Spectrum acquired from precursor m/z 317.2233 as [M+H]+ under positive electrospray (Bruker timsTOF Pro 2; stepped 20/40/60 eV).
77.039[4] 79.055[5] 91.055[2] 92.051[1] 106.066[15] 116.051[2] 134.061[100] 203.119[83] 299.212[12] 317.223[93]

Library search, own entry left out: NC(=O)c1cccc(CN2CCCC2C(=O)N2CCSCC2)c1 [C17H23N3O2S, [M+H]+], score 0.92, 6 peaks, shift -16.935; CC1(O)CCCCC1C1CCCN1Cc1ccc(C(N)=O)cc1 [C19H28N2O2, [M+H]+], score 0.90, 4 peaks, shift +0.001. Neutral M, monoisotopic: 316.2151. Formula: C19H28N2O2. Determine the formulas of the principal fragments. 299.212 C19H27N2O+, 203.119 C12H15N2O+, 134.061 C8H8NO+, 106.066 C7H8N+, 79.055 C6H7+, 77.039 C6H5+. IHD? 7. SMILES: CC1(O)CCCCC1C1CCCN1Cc1cccc(C(N)=O)c1.
